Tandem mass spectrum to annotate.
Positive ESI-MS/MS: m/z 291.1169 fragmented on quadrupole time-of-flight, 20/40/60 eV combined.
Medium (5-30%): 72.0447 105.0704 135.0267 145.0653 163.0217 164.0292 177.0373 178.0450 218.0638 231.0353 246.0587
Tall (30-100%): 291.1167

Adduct [M+H]+ -> M = 291.1169 - 1.0073 = 290.1096 Da
10 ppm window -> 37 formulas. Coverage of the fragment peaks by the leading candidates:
C7H20ClFN6OS +1.5 ppm, 81%
C9H17F3N2O5 +2.3 ppm, 68%
C15H18N2O2S +2.5 ppm, 100%
C10H19ClN6S +5.4 ppm, 95%
We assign C15H18N2O2S, which fits the MS/MS peaks best (+2.5 ppm; RDBE = 8).
Which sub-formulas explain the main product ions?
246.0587 C13H12NO2S+, loss of dimethylamine or ethylamine (C2H7N)
231.0353 C12H9NO2S+, loss of C3H10N
218.0638 C12H12NOS+, loss of C3H7NO
105.0704 C8H9+, loss of C7H10N2O2S
72.0447 C3H6NO+, loss of C12H13NOS
Substructures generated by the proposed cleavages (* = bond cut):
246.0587 *C(=O)Cc1nc(-c2cc(C)ccc2OC)cs1
218.0638 *Cc1nc(-c2cc(C)ccc2OC)cs1
72.0447 *C(=O)N(C)C
The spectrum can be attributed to 2-[4-(2-methoxy-5-methylphenyl)-1,3-thiazol-2-yl]-N,N-dimethylacetamide, C15H18N2O2S, COc1ccc(C)cc1-c1csc(CC(=O)N(C)C)n1.
